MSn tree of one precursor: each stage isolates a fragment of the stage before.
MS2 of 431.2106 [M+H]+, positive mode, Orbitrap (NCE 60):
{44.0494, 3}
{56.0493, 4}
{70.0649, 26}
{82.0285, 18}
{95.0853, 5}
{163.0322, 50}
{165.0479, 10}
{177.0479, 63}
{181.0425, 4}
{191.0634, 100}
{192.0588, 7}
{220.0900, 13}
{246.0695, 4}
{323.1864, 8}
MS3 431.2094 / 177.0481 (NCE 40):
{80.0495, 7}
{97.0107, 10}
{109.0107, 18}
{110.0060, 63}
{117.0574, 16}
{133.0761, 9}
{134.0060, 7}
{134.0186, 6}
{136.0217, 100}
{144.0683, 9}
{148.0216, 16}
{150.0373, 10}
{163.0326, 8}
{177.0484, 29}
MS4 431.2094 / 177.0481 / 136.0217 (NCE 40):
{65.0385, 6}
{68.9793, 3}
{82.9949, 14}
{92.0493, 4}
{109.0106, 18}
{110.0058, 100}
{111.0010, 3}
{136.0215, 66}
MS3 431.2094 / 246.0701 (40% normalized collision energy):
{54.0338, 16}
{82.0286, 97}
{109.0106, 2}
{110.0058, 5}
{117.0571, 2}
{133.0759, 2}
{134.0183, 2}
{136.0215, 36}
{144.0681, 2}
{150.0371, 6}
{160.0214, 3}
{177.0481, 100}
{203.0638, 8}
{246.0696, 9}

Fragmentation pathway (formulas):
C22H31N4O3S+, minus C13H22N2O3 gives C9H9N2S+, minus C2H3N gives C7H6NS+
C22H31N4O3S+, minus C10H19NO2 gives C12H12N3OS+
FORMULA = C22H30N4O3S
SMILES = CCOC(=O)C1CCC(CNC(=O)N2CCCn3nc(-c4cccs4)cc3C2)CC1
